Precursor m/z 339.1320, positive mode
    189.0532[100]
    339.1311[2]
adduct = [M+H]+
neutral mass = 338.1242
formula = C17H17F3N2O2
smiles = NC(=O)C(NCc1ccc(OCC(F)(F)F)cc1)c1ccccc1
instrument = Bruker timsTOF Pro 2
collision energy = 20 eV
ccs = 180.3
